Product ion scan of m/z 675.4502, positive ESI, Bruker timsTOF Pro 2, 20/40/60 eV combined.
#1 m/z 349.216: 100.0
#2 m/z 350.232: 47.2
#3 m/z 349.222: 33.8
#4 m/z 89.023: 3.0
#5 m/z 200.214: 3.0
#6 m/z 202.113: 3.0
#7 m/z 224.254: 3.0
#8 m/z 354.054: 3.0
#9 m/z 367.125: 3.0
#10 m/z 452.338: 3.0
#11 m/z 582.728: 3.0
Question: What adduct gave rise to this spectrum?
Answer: [2M+Na]+
Question: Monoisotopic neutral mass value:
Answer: 326.2318
Question: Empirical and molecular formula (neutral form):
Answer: C16H30N4O3
Question: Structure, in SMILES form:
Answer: CNC(=O)CN1CCC(NC(=O)NC2CCOC(C)(C)C2)CC1
